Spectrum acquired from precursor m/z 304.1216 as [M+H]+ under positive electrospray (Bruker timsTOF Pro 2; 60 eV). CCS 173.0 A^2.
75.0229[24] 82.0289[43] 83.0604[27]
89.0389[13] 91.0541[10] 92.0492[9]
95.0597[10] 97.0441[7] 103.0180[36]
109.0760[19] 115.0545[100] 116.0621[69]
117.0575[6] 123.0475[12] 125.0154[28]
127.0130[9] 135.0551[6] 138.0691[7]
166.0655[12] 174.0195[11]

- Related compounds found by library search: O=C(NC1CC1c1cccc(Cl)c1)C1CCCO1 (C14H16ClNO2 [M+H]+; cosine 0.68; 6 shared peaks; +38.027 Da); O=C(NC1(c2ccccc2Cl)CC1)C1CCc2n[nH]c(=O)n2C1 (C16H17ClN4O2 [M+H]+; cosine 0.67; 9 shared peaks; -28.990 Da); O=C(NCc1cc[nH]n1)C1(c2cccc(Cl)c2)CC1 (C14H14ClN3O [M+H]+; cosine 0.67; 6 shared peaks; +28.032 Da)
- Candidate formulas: C16H18ClN3O (+1.6 ppm), C14H14FN5O2 (+3.9 ppm), C11H18ClF4N3 (+5.9 ppm), C17H21NS2 (+9.2 ppm), C9H17N7O3S (+9.8 ppm); 39 CHNOPSFCl formulas within 10 ppm
- What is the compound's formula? C16H18ClN3O
- Elemental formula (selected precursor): C16H19ClN3O+
- Determine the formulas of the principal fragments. 116.0621 C9H8+; 115.0545 C9H7+; 82.0289 C4H4NO+
- Which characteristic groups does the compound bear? amide; benzene ring; pyrazole; aryl chloride
- Structure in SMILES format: C1(NC(=O)c2cn(C)nc2CC)CC1c1ccc(Cl)cc1
- Compound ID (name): N-[(1R,2S)-2-(4-chlorophenyl)cyclopropyl]-3-ethyl-1-methyl-1H-pyrazole-4-carboxamide
